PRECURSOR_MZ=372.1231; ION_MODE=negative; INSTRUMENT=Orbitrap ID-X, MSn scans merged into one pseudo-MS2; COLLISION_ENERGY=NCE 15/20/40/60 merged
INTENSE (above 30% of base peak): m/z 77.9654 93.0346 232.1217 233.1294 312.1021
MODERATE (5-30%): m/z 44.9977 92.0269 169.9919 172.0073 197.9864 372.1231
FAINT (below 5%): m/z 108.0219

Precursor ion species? [M+HCOO]-. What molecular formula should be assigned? C14H21N3O4S. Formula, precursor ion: C15H22N3O6S-. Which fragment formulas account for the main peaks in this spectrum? 312.1021 C13H18N3O4S-, 233.1294 C13H17N2O2-, 232.1217 C13H16N2O2-, 197.9864 C7H4NO4S-, 169.9919 C6H4NO3S-, 93.0346 C6H5O-, 92.0269 C6H4O-, 77.9654 NO2S-. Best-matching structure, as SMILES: COc1ccc(S(N)(=O)=O)cc1C(=O)NC1CCN(C)CC1.
